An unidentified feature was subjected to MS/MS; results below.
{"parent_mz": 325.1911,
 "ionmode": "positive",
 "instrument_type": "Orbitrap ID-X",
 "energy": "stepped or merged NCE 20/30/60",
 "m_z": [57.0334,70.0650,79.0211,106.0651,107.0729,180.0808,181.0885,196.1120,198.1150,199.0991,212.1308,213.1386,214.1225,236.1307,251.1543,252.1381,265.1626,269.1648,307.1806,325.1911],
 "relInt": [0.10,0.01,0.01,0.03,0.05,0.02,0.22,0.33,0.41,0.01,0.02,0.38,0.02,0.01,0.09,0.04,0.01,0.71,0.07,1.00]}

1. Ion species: [M+H]+
2. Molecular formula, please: C20H24N2O2
3. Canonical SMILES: CCC(=O)Nc1ccc(-c2ccc(NC(=O)CC)c(C)c2)cc1C
